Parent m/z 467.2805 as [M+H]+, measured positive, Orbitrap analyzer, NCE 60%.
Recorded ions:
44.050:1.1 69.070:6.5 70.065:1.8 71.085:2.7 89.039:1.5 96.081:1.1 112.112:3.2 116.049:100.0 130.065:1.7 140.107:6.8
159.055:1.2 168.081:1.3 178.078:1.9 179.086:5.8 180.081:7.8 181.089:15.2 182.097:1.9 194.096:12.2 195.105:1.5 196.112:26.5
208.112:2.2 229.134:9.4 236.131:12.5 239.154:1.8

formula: C30H34N4O
fragments: 196.112 C14H14N+, 181.089 C13H11N+, 116.049 C8H6N+
rdbe: 16
smiles: N1(c2ccccc2-c2ccccc2)CCN(CCCCCC(=O)NCc2ccc(C#N)cc2)CC1
